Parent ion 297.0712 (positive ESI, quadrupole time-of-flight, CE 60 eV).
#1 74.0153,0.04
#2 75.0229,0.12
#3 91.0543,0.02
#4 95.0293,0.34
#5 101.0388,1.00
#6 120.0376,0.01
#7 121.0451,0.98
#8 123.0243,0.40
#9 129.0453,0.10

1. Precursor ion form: [M+H]+
2. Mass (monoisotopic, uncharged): 296.0631
3. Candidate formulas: C13H11ClF2N4 (-0.4 ppm), C8H16F3O6P (+0.9 ppm), C13H13FN2O3S (+2.8 ppm); 60 CHNOPSFCl formulas within 10 ppm
4. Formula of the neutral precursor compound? C13H13FN2O3S
5. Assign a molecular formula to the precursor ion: C13H14FN2O3S+
6. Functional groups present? sulfonamide; benzene ring; aryl fluoride
7. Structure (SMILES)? O=S1(=O)CCCN1Cc1ncc(-c2cccc(F)c2)o1
